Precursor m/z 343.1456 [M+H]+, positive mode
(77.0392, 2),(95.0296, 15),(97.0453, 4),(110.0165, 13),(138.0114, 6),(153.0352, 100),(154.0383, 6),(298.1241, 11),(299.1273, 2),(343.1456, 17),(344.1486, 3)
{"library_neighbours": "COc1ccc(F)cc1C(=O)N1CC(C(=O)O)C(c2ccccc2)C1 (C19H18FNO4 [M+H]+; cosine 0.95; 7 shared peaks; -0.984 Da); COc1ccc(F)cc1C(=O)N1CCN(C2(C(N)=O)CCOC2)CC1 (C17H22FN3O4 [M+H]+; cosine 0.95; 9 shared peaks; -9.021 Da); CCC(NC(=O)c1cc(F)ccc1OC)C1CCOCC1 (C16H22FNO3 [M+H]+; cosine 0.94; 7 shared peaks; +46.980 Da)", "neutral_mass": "342.1380", "candidate_formulas": "C19H19FN2O3 (+1.0 ppm), C19H19F5 (-6.9 ppm), C13H28Cl2N4S (-8.3 ppm); 63 CHNOPSFCl formulas within 10 ppm", "formula": "C19H19FN2O3", "fragments": "298.1241 C18H17FNO2+, 153.0352 C8H6FO2+, 138.0114 C7H3FO2+, 110.0165 C6H3FO+, 95.0296 C6H4F+", "smiles": "COc1ccc(F)cc1C(=O)N1CCC(C(N)=O)(c2ccccc2)C1", "instrument": "Bruker timsTOF Pro 2", "collision_energy": "stepped 20/40/60 eV", "ccs": "177.8"}
